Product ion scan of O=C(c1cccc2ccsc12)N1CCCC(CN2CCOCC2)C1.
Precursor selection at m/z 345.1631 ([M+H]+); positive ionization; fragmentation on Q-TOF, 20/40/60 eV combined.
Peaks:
{"peak_list": [[89.040, 38], [100.077, 36], [133.011, 384], [151.022, 21], [161.006, 822], [258.095, 78], [345.164, 1000]]}
Ion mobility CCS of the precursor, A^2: 177.0
